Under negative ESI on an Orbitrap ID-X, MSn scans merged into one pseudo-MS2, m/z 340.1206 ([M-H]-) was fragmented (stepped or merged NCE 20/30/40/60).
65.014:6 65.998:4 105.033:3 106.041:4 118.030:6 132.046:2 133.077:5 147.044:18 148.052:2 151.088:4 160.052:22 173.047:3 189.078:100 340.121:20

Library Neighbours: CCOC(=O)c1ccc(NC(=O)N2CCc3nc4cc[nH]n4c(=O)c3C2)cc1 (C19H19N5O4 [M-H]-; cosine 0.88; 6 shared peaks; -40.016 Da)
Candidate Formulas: C9H20FN7O4S (-0.8 ppm), C14H22F3NO3S (+1.8 ppm), C12H25ClN3O4P (+2.2 ppm), C17H16FN5O2 (-2.7 ppm), C9H18ClF2N9O (-3.6 ppm); 28 CHNOPSFCl formulas within 5 ppm
Formula: C17H16FN5O2
Fragments: 189.078 C9H9N4O-, 160.052 C8H6N3O-, 147.044 C7H5N3O-
Smiles: O=C(NCc1ccc(F)cc1)N1CCc2nc3cc[nH]n3c(=O)c2C1
